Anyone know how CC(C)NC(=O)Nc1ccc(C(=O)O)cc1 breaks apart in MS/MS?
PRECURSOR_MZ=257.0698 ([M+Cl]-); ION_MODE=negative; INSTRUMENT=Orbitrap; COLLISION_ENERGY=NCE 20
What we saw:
92.0501 ... 0.10, 136.0399 ... 0.06, 177.1028 ... 0.11, 221.0927 ... 1.00
